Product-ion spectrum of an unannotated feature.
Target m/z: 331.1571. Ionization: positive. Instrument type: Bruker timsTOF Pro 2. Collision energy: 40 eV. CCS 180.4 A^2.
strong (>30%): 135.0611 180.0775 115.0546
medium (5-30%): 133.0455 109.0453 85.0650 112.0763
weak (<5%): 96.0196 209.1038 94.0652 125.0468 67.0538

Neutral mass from [M+H]+: 331.1571 - 1.0073 = 330.1498 Da.
Taking C17H19FN4O2 from the 50 candidates at 10 ppm (+1.9 ppm error, RDBE 10).
How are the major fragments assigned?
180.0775 C8H10N3O2+, loss of C9H10FN
135.0611 C9H8F+, loss of C8H12N4O2
133.0455 C9H6F+, loss of C8H14N4O2
115.0546 C9H7+, loss of C8H13FN4O2
109.0453 C7H6F+, loss of C10H14N4O2; fluorobenzyl
85.0650 C5H9O+, loss of C12H11FN4O
The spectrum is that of 4-[2-(2-fluorophenyl)azetidine-1-carbonyl]-1-[(3-methyloxetan-3-yl)methyl]-1H-1,2,3-triazole, C17H19FN4O2, SMILES CC1(Cn2cc(C(=O)N3CCC3c3ccccc3F)nn2)COC1.
